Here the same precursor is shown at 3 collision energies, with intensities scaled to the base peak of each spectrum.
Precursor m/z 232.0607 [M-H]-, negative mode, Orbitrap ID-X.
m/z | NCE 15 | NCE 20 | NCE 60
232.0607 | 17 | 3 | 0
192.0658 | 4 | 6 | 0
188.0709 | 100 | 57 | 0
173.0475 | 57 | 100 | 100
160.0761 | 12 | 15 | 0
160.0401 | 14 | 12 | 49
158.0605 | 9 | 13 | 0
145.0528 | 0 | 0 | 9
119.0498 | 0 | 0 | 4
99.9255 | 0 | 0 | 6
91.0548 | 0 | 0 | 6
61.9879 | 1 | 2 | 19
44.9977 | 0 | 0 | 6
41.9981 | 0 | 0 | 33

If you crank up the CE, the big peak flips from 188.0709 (C11H10NO2-) to 173.0475 (C10H7NO2-).
Give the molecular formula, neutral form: C12H11NO4. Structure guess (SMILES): Cc1ccc2c(c1)C(=O)N(C(C)C(=O)O)C2=O.
